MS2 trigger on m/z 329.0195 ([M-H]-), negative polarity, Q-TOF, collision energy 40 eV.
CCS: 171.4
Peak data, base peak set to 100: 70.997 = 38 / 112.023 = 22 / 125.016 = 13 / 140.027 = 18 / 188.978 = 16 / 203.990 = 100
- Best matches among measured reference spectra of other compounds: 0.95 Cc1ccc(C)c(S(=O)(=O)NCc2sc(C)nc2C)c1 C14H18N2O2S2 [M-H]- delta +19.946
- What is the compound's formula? C13H15ClN2O2S2
- Assign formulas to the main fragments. 203.990 C7H7ClNO2S-; 188.978 C7H6ClO2S-; 125.016 C7H6Cl-; 112.023 C5H6NS-
- Which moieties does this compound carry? sulfonamide; benzene ring; thiazole; aryl chloride
- Predicted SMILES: c1(C)nc(C)sc1CNS(=O)(=O)c1cc(Cl)ccc1C
- What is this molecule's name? 5-chloro-N-[(2,4-dimethyl-1,3-thiazol-5-yl)methyl]-2-methylbenzene-1-sulfonamide
